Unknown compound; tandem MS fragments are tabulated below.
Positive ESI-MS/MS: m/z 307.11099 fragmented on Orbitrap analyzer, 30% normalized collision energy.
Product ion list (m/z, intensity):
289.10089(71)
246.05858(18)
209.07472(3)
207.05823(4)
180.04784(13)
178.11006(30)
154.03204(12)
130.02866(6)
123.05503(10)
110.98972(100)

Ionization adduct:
[M+H]+
Neutral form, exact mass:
306.1038
Q: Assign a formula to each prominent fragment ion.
289.10089 C15H17N2O2S+; 246.05858 C13H12NO2S+; 207.05823 C10H11N2OS+; 180.04784 C9H10NOS+; 178.11006 C10H14N2O+; 154.03204 C7H8NOS+; 123.05503 C6H7N2O+; 110.98972 C5H3OS+
Write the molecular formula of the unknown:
C15H18N2O3S
Elucidated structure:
O=C(c1cccs1)N1CCN(CC(O)c2ccco2)CC1
